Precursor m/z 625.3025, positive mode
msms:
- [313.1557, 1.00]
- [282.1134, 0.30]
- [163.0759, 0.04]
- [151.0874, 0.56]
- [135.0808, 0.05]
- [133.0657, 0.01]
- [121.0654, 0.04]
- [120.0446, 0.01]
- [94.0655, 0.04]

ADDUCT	[2M+H]+
FORMULA	C18H20N2O3
FRAGMENTS	313.1557 C18H21N2O3+; 282.1134 C17H16NO3+; 163.0759 C10H11O2+; 151.0874 C8H11N2O+; 135.0808 C9H11O+
SMILES	CNC(=O)c1cccc(NC(=O)CCc2cccc(OC)c2)c1
NAME	3-[3-(3-methoxyphenyl)propanamido]-N-methylbenzamide
INSTRUMENT	Bruker timsTOF Pro 2
COLLISION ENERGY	20/40/60 eV combined
CCS	232.1
